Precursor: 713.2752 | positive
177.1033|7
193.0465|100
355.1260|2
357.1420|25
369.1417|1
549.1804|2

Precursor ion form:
[2M+H]+
Mass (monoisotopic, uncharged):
356.1336
Molecular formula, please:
C20H18F2N2O2
Q: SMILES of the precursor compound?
CNC(=O)c1cccc(NCc2ccc(-c3c(F)cccc3F)o2)c1C
What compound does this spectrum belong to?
3-({[5-(2,6-difluorophenyl)furan-2-yl]methyl}amino)-N,2-dimethylbenzamide
Instrument:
Bruker timsTOF Pro 2
Which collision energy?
stepped 20/40/60 eV
Collision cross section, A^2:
250.6
